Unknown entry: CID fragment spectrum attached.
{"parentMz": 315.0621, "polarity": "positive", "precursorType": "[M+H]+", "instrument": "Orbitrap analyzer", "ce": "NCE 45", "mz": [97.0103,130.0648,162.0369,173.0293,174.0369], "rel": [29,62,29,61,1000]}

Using [M+H]+, the arithmetic 315.0621 - 1.0073 gives 314.0548 Da for M.
Mass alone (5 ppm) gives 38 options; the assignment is C16H14N2OS2, error +0.2 ppm, RDBE 11.
MS2 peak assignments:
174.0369 C10H8NS+, loss of C6H7NOS
173.0293 C10H7NS+, loss of C6H8NOS
Annotated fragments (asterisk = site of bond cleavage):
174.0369 *Cc1cccnc1-c1ccsc1
173.0293 *Cc1cccnc1-c1ccsc1
The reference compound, O=C(Cc1cccs1)NCc1cccnc1-c1ccsc1, has the formula C16H14N2OS2.
